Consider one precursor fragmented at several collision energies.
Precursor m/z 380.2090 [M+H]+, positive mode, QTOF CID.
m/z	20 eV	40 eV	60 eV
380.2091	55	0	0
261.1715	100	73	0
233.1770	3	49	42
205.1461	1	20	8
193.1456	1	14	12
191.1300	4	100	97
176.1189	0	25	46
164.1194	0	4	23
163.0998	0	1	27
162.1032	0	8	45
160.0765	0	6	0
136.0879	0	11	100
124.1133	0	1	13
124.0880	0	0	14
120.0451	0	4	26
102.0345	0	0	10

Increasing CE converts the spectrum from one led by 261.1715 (C14H21N4O+) to one led by 136.0879 (C7H10N3+).
Fragments: 261.1715 C14H21N4O+; 233.1770 C13H21N4+; 205.1461 C11H17N4+; 193.1456 C10H17N4+; 191.1300 C10H15N4+; 176.1189 C10H14N3+; 164.1194 C9H14N3+; 163.0998 C8H11N4+
Formula: C21H25N5O2
Smiles: CC(C)(Oc1ccc(C#N)cc1)C(=O)N1CCCC(c2n[nH]c(C3CC3)n2)C1
